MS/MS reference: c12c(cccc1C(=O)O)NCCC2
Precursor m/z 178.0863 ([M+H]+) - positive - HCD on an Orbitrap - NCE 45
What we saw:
peak_mz | INTENSITY | assignment
150.0549 | 100 | C8H8NO2+
94.0650 | 81 | C6H8N+
122.0600 | 14 | C7H8NO+
132.0807 | 10 | C9H10N+
106.0650 | 9 | C7H8N+
117.0572 | 9 | C8H7N+
160.0757 | 5 | C10H10NO+
95.0490 | 5 | C6H7O+
